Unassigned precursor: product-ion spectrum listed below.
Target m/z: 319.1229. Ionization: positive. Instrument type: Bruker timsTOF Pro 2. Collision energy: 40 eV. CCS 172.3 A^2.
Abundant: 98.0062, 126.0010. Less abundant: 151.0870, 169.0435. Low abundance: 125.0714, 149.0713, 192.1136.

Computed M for [M+H]+: 319.1229 - 1.0073 = 318.1156
formula_candidates=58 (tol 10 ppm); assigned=C15H18N4O2S; error=+1.8 ppm; rdbe=9
Fragment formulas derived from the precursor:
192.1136 C10H14N3O+, loss of C5H5NOS
169.0435 C7H9N2OS+, loss of C8H10N2O
151.0870 C8H11N2O+, loss of C7H8N2OS
126.0010 C5H4NOS+, loss of C10H15N3O
125.0714 C6H9N2O+, loss of C9H10N2OS
98.0062 C4H4NS+, loss of C11H15N3O2
Fragmentation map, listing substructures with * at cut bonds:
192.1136 *N1CCN(c2cc(OC)ccn2)CC1
126.0010 *C(=O)c1cnc(C)s1
125.0714 *N(*)c1cc(OC)ccn1
98.0062 *c1cnc(C)s1
Taken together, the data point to 1-(4-methoxypyridin-2-yl)-4-(2-methyl-1,3-thiazole-5-carbonyl)piperazine (C15H18N4O2S; COc1ccnc(N2CCN(C(=O)c3cnc(C)s3)CC2)c1).
